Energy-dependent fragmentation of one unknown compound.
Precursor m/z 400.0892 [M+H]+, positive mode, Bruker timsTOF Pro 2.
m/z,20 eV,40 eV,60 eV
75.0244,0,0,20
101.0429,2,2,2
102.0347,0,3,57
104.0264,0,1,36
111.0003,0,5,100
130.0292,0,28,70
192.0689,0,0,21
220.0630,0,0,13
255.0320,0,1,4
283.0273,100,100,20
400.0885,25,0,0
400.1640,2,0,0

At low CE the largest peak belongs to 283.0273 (C15H8ClN2O2+); by high CE, 111.0003 (C6H4Cl+) is largest.
- Exercise: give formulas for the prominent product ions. 283.0273 C15H8ClN2O2+; 192.0689 C13H8N2+; 130.0292 C8H4NO+; 111.0003 C6H4Cl+; 102.0347 C7H4N+; 75.0244 C6H3+
- Determine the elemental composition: C20H18ClN3O2S
- SMILES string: O=C(NC1CCSCC1)c1ccccc1-c1nc(-c2cccc(Cl)c2)no1
